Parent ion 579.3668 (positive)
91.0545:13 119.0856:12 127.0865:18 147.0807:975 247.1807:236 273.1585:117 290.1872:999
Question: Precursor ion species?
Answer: [2M+H]+
Question: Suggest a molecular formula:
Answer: C16H23N3O2
Question: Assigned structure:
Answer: CCCc1ccc(C(=O)N2CCCN(C(N)=O)CC2)cc1
Question: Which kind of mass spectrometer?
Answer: Bruker timsTOF Pro 2
Question: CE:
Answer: stepped 20/40/60 eV
Question: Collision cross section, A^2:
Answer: 238.2
